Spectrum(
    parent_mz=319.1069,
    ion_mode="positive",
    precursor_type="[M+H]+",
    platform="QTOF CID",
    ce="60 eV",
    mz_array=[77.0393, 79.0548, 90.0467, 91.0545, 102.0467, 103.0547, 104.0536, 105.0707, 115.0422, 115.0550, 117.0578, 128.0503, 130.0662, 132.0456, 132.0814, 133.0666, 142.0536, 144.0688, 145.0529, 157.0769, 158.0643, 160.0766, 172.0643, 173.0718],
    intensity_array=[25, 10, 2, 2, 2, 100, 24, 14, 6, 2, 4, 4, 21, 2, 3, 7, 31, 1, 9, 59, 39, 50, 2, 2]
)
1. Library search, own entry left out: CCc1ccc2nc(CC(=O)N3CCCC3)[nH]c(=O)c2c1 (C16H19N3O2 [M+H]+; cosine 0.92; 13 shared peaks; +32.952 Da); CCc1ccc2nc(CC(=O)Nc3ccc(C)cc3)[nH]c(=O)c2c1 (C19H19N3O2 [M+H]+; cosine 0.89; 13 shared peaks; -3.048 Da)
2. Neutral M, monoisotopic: 318.0991
3. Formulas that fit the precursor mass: C16H18ClF3O (-0.6 ppm), C11H24ClO6P (-0.9 ppm), C14H14F4N2O2 (+1.5 ppm), C12H11FN8O2 (+2.3 ppm), C15H10N8O (+5.9 ppm); 68 CHNOPSFCl formulas within 10 ppm
4. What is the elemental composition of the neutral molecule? C14H14F4N2O2
5. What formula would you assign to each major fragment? 77.0393 C3H6FO+
6. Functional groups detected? benzene ring, pyrimidine
7. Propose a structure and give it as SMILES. CCc1ccc2nc(COCC(F)(F)C(F)F)[nH]c(=O)c2c1
8. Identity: 6-ethyl-2-[(2,2,3,3-tetrafluoropropoxy)methyl]-3,4-dihydroquinazolin-4-one
